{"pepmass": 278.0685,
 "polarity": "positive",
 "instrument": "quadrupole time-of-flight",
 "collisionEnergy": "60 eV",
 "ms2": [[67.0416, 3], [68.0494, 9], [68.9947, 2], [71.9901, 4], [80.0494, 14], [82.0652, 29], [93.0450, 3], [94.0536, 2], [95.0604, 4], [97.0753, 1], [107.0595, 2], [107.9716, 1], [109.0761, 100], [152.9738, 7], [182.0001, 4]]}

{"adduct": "[M+H]+", "candidate_formulas": "C9H10F3N5S (+1.2 ppm), C8H14F3NO4S (+6.0 ppm), C14H15NOS2 (+6.2 ppm); 36 CHNOPSFCl formulas within 10 ppm", "formula": "C9H10F3N5S", "fragments": "152.9738 C3F3N2S+; 109.0761 C6H9N2+; 80.0494 C5H6N+", "smiles": "Cc1c(CNc2nnc(C(F)(F)F)s2)cnn1C"}
